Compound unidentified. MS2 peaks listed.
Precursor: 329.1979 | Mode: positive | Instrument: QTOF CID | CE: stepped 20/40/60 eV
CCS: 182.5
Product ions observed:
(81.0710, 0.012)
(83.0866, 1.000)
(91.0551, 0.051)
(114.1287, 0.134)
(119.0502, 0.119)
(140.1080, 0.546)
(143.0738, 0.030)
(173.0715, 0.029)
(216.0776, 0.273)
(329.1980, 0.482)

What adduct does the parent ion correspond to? [M+H]+
Based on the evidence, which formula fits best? C18H24N4O2
SMILES: Cc1ccccc1-c1nc(CNC(=O)N(C)CC2CCCC2)no1
